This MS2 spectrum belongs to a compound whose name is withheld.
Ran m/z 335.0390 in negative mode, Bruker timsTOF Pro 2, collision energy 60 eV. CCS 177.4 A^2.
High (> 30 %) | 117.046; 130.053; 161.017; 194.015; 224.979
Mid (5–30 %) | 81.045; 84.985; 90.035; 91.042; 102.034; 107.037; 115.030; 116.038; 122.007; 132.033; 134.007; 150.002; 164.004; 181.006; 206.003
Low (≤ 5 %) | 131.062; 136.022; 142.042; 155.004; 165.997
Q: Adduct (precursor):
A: [M-H]-
Q: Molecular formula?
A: C12H12N6O2S2
Q: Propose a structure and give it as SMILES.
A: C=CCn1nnnc1SCC1=Nc2ccccc2S(=O)(=O)N1
Q: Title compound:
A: 3-({[1-(prop-2-en-1-yl)-1H-1,2,3,4-tetrazol-5-yl]sulfanyl}methyl)-2H-1lambda6,2,4-benzothiadiazine-1,1-dione
